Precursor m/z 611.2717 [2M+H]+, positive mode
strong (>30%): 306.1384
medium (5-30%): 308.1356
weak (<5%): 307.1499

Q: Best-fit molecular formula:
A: C14H19N5OS
Q: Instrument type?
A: Bruker timsTOF Pro 2
Q: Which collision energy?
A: 20 eV
Q: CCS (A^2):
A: 255.1
